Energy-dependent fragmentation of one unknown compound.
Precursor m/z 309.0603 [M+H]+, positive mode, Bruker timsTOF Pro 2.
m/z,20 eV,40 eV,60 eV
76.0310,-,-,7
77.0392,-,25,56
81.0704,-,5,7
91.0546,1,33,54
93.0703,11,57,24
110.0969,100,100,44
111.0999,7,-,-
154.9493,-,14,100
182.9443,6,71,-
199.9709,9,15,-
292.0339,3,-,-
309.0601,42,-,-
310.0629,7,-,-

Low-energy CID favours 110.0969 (C7H12N+), whereas high-energy CID favours 154.9493 (C6H4Br+).
- Which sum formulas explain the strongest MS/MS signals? 199.9709 C7H7BrNO+; 182.9443 C7H4BrO+; 154.9493 C6H4Br+; 110.0969 C7H12N+; 93.0703 C7H9+; 91.0546 C7H7+; 77.0392 C6H5+
- Determine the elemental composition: C14H17BrN2O
- Structure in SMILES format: c1cccc(C(=O)NC2CC3CCC2NC3)c1Br
